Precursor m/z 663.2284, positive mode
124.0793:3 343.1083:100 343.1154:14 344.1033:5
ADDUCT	[2M+Na]+
FORMULA	C16H20N2O3S
SMILES	CCC1(NC(=O)c2nc(-c3ccco3)sc2C)CCOCC1
INSTRUMENT	Bruker timsTOF Pro 2
COLLISION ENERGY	stepped 20/40 eV
CCS	256.7
